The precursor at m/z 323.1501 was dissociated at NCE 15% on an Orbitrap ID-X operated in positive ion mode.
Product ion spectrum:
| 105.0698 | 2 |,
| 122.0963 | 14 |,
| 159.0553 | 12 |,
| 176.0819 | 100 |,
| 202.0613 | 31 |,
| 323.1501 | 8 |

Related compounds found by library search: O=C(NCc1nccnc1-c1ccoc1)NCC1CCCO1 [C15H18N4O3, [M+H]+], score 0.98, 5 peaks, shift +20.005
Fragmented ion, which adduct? [M+H]+
State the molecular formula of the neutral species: C18H18N4O2
Fragment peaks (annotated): 202.0613 C10H8N3O2+; 176.0819 C9H10N3O+; 159.0553 C9H7N2O+; 122.0963 C8H12N+
Neutral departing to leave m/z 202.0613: C8H11N
Annotated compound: 3-{[3-(furan-3-yl)pyrazin-2-yl]methyl}-1-(2-phenylethyl)urea
Can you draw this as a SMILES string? n1ccnc(CNC(=O)NCCc2ccccc2)c1-c1ccoc1
